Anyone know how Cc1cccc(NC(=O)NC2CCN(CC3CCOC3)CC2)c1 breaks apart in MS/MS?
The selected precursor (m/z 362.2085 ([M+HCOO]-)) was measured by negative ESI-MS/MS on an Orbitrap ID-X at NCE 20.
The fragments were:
5 to 30%: 106.066 316.204
over 30%: 44.998
